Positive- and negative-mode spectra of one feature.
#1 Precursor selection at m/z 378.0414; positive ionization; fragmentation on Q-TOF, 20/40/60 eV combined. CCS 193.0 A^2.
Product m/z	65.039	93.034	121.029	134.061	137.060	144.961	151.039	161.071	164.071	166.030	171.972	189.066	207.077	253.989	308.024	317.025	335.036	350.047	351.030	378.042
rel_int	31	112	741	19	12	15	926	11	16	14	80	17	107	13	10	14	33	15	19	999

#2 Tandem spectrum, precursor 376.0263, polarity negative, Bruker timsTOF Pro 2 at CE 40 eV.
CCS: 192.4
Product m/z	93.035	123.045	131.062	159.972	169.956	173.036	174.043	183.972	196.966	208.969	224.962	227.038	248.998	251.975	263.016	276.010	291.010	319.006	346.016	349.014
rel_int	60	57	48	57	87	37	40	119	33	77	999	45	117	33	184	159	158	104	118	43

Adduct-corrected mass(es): 377.0341 from 378.0414 as [M+H]+; 377.0336 from 376.0263 as [M-H]-.
1. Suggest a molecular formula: C17H13Cl2N3O3
2. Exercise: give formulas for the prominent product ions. from the [M+H]+ precursor, 151.039 C8H7O3+, 121.029 C7H5O2+, 93.034 C6H5O+, 65.039 C5H5+
3. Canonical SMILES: O=C(Nc1cnn(-c2ccc(Cl)cc2Cl)c1)c1occ2c1CCOC2
4. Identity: N-[1-(2,4-dichlorophenyl)-1H-pyrazol-4-yl]-4H,6H,7H-furo[3,4-c]pyran-1-carboxamide
